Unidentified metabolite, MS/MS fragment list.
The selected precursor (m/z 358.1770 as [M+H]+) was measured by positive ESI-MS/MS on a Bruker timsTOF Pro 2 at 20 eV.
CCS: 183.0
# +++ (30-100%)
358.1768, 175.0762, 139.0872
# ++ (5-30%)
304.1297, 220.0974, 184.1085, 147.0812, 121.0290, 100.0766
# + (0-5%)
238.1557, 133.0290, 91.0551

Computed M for [M+H]+: 358.1770 - 1.0073 = 357.1697
At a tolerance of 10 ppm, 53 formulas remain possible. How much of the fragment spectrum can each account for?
C12H23N9O2S +0.5 ppm, 100%
C19H23N3O4 +2.4 ppm, 100%
C14H24ClN7O2 +4.8 ppm, 100%
C13H24N7O3P +5.3 ppm, 100%
Fragment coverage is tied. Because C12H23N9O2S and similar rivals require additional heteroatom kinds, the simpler C19H23N3O4 is chosen (+2.4 ppm; RDBE 10).
Fragment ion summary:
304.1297 C15H18N3O4+, loss of C4H6
220.0974 C12H14NO3+, loss of C7H10N2O
184.1085 C8H14N3O2+, loss of C11H10O2
175.0762 C11H11O2+, loss of C8H13N3O2
147.0812 C10H11O+, loss of C9H13N3O3
139.0872 C7H11N2O+, loss of C12H13NO3
133.0290 C8H5O2+, loss of C11H19N3O2
121.0290 C7H5O2+, loss of C12H19N3O2
100.0766 C5H10NO+, loss of C14H14N2O3
Here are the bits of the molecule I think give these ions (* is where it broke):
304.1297 *Oc1ccccc1C(=O)N1CC(OC)CC1c1nnc(C)o1
220.0974 *Oc1ccccc1C(=O)N1CC(OC)CC1*
184.1085 *N1CC(OC)CC1c1nnc(C)o1
175.0762 *C(=O)c1ccccc1OC1CCC1
Annotated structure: 2-[(2R,4S)-1-(2-cyclobutoxybenzoyl)-4-methoxypyrrolidin-2-yl]-5-methyl-1,3,4-oxadiazole (C19H23N3O4), COC1CC(c2nnc(C)o2)N(C(=O)c2ccccc2OC2CCC2)C1
